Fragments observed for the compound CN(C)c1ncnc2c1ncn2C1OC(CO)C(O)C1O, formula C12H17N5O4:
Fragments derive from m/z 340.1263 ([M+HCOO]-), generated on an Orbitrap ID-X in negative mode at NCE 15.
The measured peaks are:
{162.078 : 999 <C7H8N5-> | 44.998 : 606 | 294.121 : 95 <C12H16N5O4-> | 340.126 : 33}
